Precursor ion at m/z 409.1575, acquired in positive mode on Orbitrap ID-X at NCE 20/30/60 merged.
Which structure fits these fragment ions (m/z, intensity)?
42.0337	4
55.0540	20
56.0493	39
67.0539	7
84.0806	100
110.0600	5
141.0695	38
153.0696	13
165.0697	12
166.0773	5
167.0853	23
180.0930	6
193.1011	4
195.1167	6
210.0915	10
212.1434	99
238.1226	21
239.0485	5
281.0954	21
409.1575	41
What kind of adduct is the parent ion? [M+H]+
Which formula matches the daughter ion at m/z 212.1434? C15H18N+
To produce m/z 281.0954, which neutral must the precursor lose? C10H8
Structurally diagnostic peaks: 84.0806 = tetrahydropyridinium (piperidine type)
Top-ranked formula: C23H24N2O3S
Total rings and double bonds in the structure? 13
Structure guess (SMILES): CS(=O)(=O)c1cccc(NC(=O)N2CCC(c3cccc4ccccc34)CC2)c1
